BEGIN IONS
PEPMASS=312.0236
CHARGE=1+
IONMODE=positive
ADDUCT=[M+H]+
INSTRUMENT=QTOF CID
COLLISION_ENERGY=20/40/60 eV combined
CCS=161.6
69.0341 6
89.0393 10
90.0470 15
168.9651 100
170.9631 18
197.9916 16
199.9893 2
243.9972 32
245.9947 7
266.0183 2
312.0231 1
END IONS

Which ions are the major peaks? 243.9972 C9H11BrNO2+, 197.9916 C8H9BrN+, 168.9651 C7H6Br+
Formula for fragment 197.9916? C8H9BrN+
Neutral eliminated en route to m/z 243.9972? C4H4O
What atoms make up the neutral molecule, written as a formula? C13H14BrNO3
Double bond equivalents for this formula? 7
What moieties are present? carboxylic acid; amide; benzene ring; aryl bromide
Assigned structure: O=C(O)CN(Cc1cccc(Br)c1)C(=O)C1CC1
